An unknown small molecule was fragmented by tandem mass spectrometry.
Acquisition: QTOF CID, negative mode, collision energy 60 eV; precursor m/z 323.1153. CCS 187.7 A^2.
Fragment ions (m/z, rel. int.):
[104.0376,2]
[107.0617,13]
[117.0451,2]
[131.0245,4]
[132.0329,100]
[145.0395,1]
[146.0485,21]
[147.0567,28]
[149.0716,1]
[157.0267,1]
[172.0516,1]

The [M-H]- assignment implies a neutral mass of 323.1153 + 1.0073 = 324.1226 Da.
10 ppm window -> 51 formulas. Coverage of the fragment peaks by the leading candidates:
C17H16N4O3 +1.0 ppm, 100%
C10H16N10OS -1.1 ppm, 100%
C14H17FN4O4 -2.5 ppm, 100%
Coverage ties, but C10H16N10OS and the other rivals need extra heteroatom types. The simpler C17H16N4O3 is right (+1.0 ppm; RDBE 12).
Candidate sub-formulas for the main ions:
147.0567 C8H7N2O-, loss of C9H8N2O2
146.0485 C8H6N2O-, loss of C9H9N2O2
132.0329 C7H4N2O-, loss of C10H11N2O2
131.0245 C7H3N2O-, loss of C10H12N2O2
107.0617 C6H7N2-, loss of C11H8N2O3
These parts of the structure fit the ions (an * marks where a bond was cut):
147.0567 *c1ccc2c(c1)[nH]c(=O)n2C
146.0485 *c1ccc2c(c1)[nH]c(=O)n2C
132.0329 *c1ccc2c(c1)[nH]c(=O)n2*
131.0245 *c1ccc2c(c1)[nH]c(=O)n2*
Our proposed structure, CC(=O)Nc1cccc(NC(=O)c2ccc3c(c2)[nH]c(=O)n3C)c1, matches the formula C17H16N4O3.
